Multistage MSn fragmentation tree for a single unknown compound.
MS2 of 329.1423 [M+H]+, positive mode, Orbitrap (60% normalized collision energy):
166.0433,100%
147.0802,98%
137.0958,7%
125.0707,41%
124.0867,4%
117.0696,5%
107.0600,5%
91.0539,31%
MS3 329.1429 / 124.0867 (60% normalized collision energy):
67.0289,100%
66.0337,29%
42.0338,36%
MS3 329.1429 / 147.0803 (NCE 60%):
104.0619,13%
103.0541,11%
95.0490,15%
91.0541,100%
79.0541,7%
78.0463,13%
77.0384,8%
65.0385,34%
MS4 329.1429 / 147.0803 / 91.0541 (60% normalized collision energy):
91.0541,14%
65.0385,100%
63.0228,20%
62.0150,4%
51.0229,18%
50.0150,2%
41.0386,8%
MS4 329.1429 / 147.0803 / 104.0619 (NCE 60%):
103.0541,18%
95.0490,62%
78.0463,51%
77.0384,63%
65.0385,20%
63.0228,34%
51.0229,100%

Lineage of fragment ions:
C17H21N4OS+, minus C11H11NOS gives C6H10N3+
C17H21N4OS+, minus C7H10N4S gives C10H11O+, minus C3H4O gives C7H7+
C17H21N4OS+, minus C7H10N4S gives C10H11O+, minus C2H3O gives C8H8+
{"formula": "C17H20N4OS", "smiles": "Cc1cc(C)nc(NC(=S)NC(=O)c2ccc(C(C)C)cc2)n1", "name": "N-[(4,6-dimethylpyrimidin-2-yl)carbamothioyl]-4-(propan-2-yl)benzamide"}
